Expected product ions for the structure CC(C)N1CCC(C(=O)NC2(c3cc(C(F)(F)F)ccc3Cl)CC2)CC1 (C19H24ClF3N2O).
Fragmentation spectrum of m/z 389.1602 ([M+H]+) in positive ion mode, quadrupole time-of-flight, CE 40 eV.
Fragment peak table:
84.0810:14[C5H10N+] 94.0654:8[C6H8N+] 112.0761:26[C6H10NO+] 124.1124:3[C8H14N+] 126.1281:14[C8H16N+] 136.1128:3 137.1089:2 154.1232:100[C9H16NO+] 219.0186:4[C10H7ClF3+] 389.1612:8[C19H25ClF3N2O+]
CCS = 184.6
